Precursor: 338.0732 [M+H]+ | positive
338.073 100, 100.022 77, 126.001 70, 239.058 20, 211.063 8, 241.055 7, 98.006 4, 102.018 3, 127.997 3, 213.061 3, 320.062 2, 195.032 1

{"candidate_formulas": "C8H7F4N9O2 (+0.1 ppm), C10H11ClF3N7O (-1.9 ppm), C15H16ClN3O2S (+2.2 ppm), C10H10F3N5O5 (+7.5 ppm), C8H17ClFN3O8 (-8.6 ppm); 96 CHNOPSFCl formulas within 10 ppm", "formula": "C15H16ClN3O2S", "fragments": "239.058 C11H12ClN2O2+; 211.063 C10H12ClN2O+; 126.001 C5H4NOS+; 100.022 C4H6NS+; 98.006 C4H4NS+", "name": "N-[3-chloro-2-(morpholin-4-yl)phenyl]-2-methyl-1,3-thiazole-5-carboxamide", "smiles": "Clc1cccc(NC(=O)c2cnc(C)s2)c1N1CCOCC1", "instrument": "Bruker timsTOF Pro 2", "collision_energy": "20 eV", "ccs": "178.7"}
